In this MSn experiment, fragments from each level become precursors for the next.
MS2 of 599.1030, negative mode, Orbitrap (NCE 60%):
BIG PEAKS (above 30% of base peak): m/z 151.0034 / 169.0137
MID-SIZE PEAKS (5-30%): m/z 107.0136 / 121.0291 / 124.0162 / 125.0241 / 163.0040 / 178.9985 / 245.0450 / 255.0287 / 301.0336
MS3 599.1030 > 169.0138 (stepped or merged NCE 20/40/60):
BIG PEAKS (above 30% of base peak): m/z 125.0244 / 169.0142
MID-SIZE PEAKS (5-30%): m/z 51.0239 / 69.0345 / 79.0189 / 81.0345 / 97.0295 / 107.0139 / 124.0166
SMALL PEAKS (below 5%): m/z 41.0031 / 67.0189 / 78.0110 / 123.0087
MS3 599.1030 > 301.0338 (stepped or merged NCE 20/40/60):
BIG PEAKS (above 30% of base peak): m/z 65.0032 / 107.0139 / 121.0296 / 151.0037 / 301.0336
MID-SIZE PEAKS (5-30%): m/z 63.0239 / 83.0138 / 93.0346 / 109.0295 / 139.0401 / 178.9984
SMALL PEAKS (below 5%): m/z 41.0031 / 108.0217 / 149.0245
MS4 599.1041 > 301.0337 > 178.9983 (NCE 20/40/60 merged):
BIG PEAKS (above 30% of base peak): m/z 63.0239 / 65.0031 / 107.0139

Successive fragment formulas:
C28H23O15- -(C21H18O10)-> C7H5O5-
C28H23O15- -(C13H14O8)-> C15H9O7- -(C7H6O2)-> C8H3O5-
Question: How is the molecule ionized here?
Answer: [M-H]-
Question: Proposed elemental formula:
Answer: C28H24O15
Question: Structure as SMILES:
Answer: CC1OC(Oc2c(-c3ccc(O)c(O)c3)oc3cc(O)cc(O)c3c2=O)C(O)C(OC(=O)c2cc(O)c(O)c(O)c2)C1O
Question: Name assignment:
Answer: 3''-Galloylquercitrin
